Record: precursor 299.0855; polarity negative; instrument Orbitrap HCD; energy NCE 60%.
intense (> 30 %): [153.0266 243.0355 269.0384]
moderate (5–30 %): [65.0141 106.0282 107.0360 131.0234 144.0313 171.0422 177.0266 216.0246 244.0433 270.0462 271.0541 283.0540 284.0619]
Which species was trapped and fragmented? [M-H]-
Candidate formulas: C11H17ClN6S (+1.3 ppm), C7H18FN6O2PS (-1.9 ppm), C14H10F2N6 (-2.4 ppm), C11H16F4N2OS (+2.8 ppm); 25 CHNOPSFCl formulas within 5 ppm
Assigned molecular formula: C14H10F2N6
From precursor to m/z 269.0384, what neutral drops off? C2H6
Molecule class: Imidazopyrimidines / Purines and purine derivatives
Proposed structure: c1(F)cc(F)cc(Nc2nc(C#N)nc3c2ncn3CC)c1
What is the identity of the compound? Cruzain-IN-1
